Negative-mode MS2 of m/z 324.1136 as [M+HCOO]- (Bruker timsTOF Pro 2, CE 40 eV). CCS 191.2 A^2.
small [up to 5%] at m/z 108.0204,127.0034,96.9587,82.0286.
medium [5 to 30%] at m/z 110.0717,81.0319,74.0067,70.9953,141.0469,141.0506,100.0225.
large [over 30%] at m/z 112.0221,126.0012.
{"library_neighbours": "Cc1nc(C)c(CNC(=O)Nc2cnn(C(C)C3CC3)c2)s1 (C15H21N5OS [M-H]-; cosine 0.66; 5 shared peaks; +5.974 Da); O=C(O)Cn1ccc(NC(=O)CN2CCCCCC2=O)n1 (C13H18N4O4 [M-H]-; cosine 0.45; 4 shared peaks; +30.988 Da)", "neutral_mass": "279.1154", "formula": "C12H17N5OS", "precursor_ion": "C13H18N5O3S-", "fragments": "141.0506 C6H9N2S-; 112.0221 C5H6NS-; 110.0717 C5H8N3-", "groups": "urea; pyrazole; thiazole", "smiles": "Cc1nc(C)c(CNC(=O)Nc2cnn(CC)c2)s1"}
